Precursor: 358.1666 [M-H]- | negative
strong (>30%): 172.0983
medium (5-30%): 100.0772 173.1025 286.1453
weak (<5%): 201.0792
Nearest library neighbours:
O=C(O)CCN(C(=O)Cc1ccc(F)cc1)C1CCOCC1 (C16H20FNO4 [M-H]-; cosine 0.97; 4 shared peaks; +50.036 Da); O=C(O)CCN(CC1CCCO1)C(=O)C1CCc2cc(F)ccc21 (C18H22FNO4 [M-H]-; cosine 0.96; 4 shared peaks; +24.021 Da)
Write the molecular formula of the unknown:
C20H25NO5
Which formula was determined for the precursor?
C20H24NO5-
2D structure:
C1CC(N(CCC(=O)O)C(=O)Cc2coc3cc(C)c(C)cc23)CCO1
MS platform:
Bruker timsTOF Pro 2
Which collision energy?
40 eV
CCS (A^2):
194.6
